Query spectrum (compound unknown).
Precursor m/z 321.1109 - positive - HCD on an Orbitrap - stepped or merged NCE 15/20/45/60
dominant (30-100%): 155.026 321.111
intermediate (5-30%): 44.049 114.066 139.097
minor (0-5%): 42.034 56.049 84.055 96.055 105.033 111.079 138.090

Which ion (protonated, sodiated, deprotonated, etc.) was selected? [M+H]+. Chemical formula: C15H17ClN4O2. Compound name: 2-(3-CHLORO-4-METHOXYPHENYL)-1-{3-METHYL-5H,6H,7H,8H-[1,2,4]TRIAZOLO[4,3-A]PYRAZIN-7-YL}ETHAN-1-ONE. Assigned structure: c12nnc(C)n1CCN(C(=O)Cc1ccc(OC)c(Cl)c1)C2.
